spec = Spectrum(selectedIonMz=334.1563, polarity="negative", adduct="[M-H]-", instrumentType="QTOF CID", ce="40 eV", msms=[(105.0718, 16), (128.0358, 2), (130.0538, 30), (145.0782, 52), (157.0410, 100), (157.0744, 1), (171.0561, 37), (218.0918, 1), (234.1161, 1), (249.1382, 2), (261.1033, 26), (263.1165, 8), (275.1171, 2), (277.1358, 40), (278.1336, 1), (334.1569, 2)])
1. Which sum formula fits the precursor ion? C20H20N3O2-
2. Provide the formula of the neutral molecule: C20H21N3O2
3. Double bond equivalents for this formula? 12
4. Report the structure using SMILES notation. CNC(=O)Cn1ccc2ccc(NC(=O)c3ccc(C)cc3C)cc21
